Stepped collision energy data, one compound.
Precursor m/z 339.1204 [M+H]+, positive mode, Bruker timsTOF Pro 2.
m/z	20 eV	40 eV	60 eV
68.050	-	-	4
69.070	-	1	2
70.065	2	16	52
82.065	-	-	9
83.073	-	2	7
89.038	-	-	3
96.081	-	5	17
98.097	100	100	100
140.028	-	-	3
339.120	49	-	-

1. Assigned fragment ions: 98.097 C6H12N+, 96.081 C6H10N+, 70.065 C4H8N+
2. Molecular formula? C16H22N2O2S2
3. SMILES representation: CCN(C1CCN(C)CC1)S(=O)(=O)c1csc2ccccc12
4. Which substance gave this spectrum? N-ethyl-N-(1-methylpiperidin-4-yl)-1-benzothiophene-3-sulfonamide
